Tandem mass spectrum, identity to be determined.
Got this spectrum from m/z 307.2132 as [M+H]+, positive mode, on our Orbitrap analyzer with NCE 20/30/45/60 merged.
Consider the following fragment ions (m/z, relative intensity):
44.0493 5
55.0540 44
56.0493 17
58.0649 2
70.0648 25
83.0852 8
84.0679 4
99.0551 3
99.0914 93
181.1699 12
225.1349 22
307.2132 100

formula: C16H26N4O2
groups: amide, tertiary amine, piperazine
smiles: Cc1cc(NC(=O)CN2CCN(CC3(C)CCC3)CC2)no1
name: N-(5-methyl-1,2-oxazol-3-yl)-2-{4-[(1-methylcyclobutyl)methyl]piperazin-1-yl}acetamide
